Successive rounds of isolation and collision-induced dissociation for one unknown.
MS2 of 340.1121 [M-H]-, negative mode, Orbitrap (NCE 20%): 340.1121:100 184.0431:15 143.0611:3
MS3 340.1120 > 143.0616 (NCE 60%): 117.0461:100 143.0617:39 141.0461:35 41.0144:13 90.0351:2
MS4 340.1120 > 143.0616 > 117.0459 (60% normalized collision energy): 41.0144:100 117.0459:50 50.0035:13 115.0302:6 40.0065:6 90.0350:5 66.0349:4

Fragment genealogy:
C18H18N3O2S- -(C9H11NO2S)-> C9H7N2- -(C2H2)-> C7H5N2-
Question: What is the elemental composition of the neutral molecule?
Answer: C18H19N3O2S
Question: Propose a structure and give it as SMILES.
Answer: Cc1ccc(C)c(S(=O)(=O)N2CC(c3nc4ccccc4[nH]3)C2)c1
